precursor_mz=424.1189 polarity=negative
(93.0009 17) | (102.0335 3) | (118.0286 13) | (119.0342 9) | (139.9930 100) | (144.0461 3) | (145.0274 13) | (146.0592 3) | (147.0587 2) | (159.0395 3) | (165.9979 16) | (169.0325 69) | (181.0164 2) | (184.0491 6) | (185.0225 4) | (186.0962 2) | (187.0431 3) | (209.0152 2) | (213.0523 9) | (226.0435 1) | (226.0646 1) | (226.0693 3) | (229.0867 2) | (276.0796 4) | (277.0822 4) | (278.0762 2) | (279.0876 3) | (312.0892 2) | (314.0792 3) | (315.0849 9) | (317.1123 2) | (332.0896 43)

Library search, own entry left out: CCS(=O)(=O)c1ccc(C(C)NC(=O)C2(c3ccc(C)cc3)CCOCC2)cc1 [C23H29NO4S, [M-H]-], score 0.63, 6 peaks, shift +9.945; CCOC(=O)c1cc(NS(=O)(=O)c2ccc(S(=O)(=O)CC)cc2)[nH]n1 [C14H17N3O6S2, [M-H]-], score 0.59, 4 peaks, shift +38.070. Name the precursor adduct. [M-H]-. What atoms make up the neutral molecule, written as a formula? C21H22F3NO3S. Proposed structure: CCS(=O)(=O)c1ccc(C(C)NC(=O)C2(c3ccc(C(F)(F)F)cc3)CC2)cc1. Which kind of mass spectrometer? Bruker timsTOF Pro 2. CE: 60 eV. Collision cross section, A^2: 204.0.
